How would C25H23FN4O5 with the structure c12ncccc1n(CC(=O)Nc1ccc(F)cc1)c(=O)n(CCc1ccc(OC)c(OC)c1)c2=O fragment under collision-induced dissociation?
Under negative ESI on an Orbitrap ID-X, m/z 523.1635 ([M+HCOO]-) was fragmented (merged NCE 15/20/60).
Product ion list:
strong (>30%): 162.0305 326.1144 477.1580
medium (5-30%): 110.0408 133.0404 146.0356 148.0512 176.0462 201.0175 202.0254 215.0332 216.0410 340.1296 366.1092
weak (<5%): 132.0325 161.0351 175.0383 214.0254 311.0999 351.0859
